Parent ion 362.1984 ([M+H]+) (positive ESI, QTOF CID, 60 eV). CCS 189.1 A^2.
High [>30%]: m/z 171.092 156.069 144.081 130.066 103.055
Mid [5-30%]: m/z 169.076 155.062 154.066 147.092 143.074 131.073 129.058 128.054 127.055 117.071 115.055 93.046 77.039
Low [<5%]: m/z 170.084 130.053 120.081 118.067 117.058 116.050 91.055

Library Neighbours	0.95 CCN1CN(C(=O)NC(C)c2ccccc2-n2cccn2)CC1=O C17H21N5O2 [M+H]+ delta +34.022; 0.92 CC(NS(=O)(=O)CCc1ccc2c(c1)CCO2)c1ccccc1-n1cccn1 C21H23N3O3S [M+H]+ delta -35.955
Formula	C21H23N5O
Smiles	CC(NC(=O)c1cc(N2CCCC2)ccn1)c1ccccc1-n1cccn1
